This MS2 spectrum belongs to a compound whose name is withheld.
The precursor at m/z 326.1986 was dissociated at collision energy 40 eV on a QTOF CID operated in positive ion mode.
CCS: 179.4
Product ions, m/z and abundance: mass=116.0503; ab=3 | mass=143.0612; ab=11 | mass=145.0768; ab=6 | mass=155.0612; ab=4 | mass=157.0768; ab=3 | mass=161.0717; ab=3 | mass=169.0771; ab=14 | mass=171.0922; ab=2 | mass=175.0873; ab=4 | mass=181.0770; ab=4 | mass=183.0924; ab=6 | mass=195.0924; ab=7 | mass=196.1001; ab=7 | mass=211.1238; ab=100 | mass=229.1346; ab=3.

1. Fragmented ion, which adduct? [M+H]+
2. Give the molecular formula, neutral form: C18H23N5O
3. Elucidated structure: Cc1nc(C)nn1CC1CCCN(c2ccc(C#N)cc2CO)C1
